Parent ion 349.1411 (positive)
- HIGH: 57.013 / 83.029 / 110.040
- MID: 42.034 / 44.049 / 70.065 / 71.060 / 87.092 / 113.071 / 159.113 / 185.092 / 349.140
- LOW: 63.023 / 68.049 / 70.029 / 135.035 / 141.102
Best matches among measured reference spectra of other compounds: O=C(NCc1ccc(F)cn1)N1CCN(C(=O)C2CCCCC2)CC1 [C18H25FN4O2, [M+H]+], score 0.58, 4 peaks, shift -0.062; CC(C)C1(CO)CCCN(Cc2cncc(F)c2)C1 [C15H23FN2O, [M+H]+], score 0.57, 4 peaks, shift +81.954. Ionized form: [M+H]+. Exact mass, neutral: 348.1346. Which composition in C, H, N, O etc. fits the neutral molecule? C15H17FN6O3. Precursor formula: C15H18FN6O3+. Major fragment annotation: 185.092 C8H13N2O3+, 159.113 C7H15N2O2+, 113.071 C5H9N2O+, 87.092 C4H11N2+, 70.065 C4H8N+. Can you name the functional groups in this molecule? amide, carbamate, benzene ring, piperazine, aryl fluoride. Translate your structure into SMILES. CCOC(=O)N1CCN(C(=O)c2nnn(-c3ccc(F)cc3)n2)CC1. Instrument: Orbitrap ID-X, MSn scans merged into one pseudo-MS2. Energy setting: merged NCE 20/30/40/60.
